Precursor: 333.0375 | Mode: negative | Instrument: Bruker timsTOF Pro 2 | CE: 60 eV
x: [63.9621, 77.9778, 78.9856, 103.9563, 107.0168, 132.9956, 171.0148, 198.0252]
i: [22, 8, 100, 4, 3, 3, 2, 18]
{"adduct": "[M-H]-", "neutral_mass": "334.0446", "precursor_ion": "C15H13N2O3S2-", "fragments": "78.9856 CH3O2S-, 77.9778 CH2O2S-, 63.9621 O2S-", "formula": "C15H14N2O3S2", "rdbe": "10", "groups": "amide; benzene ring; thiazole", "smiles": "CCS(=O)(=O)CC(=O)Nc1nc2c(ccc3ccccc32)s1"}
